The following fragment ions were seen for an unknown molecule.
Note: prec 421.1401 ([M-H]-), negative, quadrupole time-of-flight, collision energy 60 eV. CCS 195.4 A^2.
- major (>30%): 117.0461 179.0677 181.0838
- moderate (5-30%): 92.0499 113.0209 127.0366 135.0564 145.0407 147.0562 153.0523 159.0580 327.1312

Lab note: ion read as [M-H]-, so M = 421.1401 + 1.0073 = 422.1474 Da.
Formula: C21H24F2N2O3S, -0.5 ppm, RDBE 10 (one of 203 candidates at 10 ppm).
Can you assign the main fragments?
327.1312 C19H17F2N2O-, loss of C2H6O2S
181.0838 C11H11F2-, loss of C10H12N2O3S
179.0677 C11H9F2-, loss of C10H14N2O3S
147.0562 C8H7N2O-, loss of C13H16F2O2S
145.0407 C8H5N2O-, loss of C13H18F2O2S
135.0564 C7H7N2O-, loss of C14H16F2O2S
127.0366 C7H5F2-, loss of C14H18N2O3S
117.0461 C7H5N2-, loss of C14H18F2O3S
113.0209 C6H3F2-, loss of C15H20N2O3S
Cleaved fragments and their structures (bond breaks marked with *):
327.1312 *Nc1ccccc1C(=O)N1CCC(Cc2ccc(F)c(F)c2)CC1
127.0366 *Cc1ccc(F)c(F)c1
113.0209 *c1ccc(F)c(F)c1
Taken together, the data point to CCS(=O)(=O)Nc1ccccc1C(=O)N1CCC(Cc2ccc(F)c(F)c2)CC1 (C21H24F2N2O3S).
